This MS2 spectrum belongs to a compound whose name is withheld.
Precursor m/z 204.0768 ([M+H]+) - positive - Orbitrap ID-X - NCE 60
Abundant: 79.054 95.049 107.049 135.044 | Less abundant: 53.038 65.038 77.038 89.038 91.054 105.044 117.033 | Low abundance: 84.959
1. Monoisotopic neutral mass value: 203.0695
2. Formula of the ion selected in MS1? C10H10N3O2+
3. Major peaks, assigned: 135.044 C8H7O2+; 117.033 C8H5O+; 107.049 C7H7O+; 95.049 C6H7O+; 91.054 C7H7+; 89.038 C7H5+; 79.054 C6H7+; 77.038 C6H5+
4. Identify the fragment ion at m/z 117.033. C8H5O+
5. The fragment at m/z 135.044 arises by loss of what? C2H3N3
6. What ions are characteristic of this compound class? 91.054 = benzyl/tropylium, 77.038 = phenyl
7. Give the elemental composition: C10H9N3O2
8. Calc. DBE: 8
9. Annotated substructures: carboxylic acid; benzene ring
10. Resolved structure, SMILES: O=C(O)c1cccc(Cn2ccnn2)c1
